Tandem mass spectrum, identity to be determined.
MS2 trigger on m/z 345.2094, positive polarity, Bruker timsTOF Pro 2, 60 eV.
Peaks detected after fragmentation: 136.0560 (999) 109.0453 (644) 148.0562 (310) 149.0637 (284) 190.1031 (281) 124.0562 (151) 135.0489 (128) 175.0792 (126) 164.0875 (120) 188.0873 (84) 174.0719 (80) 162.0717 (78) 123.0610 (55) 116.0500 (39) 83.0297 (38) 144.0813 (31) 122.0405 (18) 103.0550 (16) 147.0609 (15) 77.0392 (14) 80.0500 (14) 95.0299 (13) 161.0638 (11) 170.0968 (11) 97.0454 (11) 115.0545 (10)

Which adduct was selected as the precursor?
[M+H]+
Exact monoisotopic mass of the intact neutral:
344.2012
Q: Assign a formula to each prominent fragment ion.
148.0562 C9H7FN+, 136.0560 C8H7FN+, 109.0453 C7H6F+
Assign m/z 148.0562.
C9H7FN+
Which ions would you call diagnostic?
109.0453 = fluorobenzyl
Chemical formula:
C19H25FN4O
Structural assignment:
COC1CCN(c2ccc(F)cc2CN(C)c2nccc(C)n2)CC1
